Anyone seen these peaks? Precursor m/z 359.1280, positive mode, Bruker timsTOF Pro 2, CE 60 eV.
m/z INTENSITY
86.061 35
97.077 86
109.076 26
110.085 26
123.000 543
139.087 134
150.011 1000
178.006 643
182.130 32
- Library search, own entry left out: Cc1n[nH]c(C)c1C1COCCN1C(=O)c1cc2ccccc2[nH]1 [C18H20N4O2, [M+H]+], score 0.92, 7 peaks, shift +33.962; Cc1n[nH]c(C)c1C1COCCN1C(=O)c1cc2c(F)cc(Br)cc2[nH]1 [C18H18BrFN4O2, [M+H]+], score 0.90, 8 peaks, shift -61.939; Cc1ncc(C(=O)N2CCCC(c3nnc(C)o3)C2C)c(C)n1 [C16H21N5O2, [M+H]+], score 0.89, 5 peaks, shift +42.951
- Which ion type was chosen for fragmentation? [M+H]+
- Candidate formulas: C18H21F3O2S (-2.0 ppm), C18H19ClN4O2 (+3.0 ppm), C13H24F2N2O3S2 (+3.0 ppm), C11H24ClFN6S2 (+8.6 ppm), C11H18N8O4S (+9.9 ppm); 96 CHNOPSFCl formulas within 10 ppm
- Which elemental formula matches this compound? C18H19ClN4O2
- Assign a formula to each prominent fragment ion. 178.006 C9H5ClNO+, 150.011 C8H5ClN+, 139.087 C7H11N2O+, 97.077 C5H9N2+, 86.061 C4H8NO+
- Proposed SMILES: Cc1n[nH]c(C)c1C1COCCN1C(=O)c1[nH]c2ccccc2c1Cl
